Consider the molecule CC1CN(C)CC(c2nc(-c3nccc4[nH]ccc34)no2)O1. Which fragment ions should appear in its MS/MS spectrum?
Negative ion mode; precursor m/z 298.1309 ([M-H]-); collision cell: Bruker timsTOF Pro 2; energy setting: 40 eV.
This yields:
strong (>30%): 157.052 182.094
medium (5-30%): 133.040 156.044
